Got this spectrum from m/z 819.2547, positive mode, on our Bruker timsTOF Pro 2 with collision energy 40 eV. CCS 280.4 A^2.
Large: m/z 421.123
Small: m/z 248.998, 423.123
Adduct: [2M+Na]+
Formula: C18H26N2O4S2
Fragments: 248.998 C5H10N2NaO4S2+
Smiles: O=S1(=O)CCN(S(=O)(=O)N2CC3(CCCCC3)C2c2ccccc2)CC1
Name: 4-({1-phenyl-2-azaspiro[3.5]nonan-2-yl}sulfonyl)-1lambda6-thiomorpholine-1,1-dione
